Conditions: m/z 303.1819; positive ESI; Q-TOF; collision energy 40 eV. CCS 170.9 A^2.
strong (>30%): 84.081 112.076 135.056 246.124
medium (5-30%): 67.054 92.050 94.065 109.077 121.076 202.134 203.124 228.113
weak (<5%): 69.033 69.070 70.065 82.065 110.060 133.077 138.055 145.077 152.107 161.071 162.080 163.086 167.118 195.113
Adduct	[M+H]+
Neutral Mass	302.1743
Candidate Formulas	C8H24ClFN8O (+0.2 ppm), C16H22N4O2 (+1.2 ppm), C11H23ClN8 (+4.0 ppm), C9H19FN10O (+6.3 ppm); 15 CHNOPSFCl formulas within 10 ppm
Formula	C16H22N4O2
Fragments	246.124 C13H16N3O2+, 135.056 C7H7N2O+, 121.076 C7H9N2+, 112.076 C6H10NO+, 84.081 C5H10N+
Diagnostic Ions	84.081 = tetrahydropyridinium (piperidine type)
Smiles	C1(NC(=O)N2CCCC(C(=O)Nc3ccc(C)cn3)C2)CC1
Name	N1-cyclopropyl-N3-(5-methylpyridin-2-yl)piperidine-1,3-dicarboxamide
